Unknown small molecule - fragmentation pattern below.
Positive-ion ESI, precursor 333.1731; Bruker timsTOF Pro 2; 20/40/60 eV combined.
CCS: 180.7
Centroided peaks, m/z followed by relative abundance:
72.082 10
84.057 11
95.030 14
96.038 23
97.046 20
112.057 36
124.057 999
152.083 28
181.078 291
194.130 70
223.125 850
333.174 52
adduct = [M+H]+
formula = C17H21FN4O2
smiles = CC(C)N(CC(=O)Nc1ccc(F)cc1)Cc1noc(C2CC2)n1
